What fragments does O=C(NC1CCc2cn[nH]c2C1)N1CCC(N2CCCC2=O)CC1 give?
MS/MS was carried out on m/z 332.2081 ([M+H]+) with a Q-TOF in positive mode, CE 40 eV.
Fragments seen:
# above 30% of base peak
195.1134 / 169.1342 / 124.0762 / 152.1077 / 167.0822 / 84.0815
# 5-30%
86.0606 / 121.0767
Ion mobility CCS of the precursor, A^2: 172.5
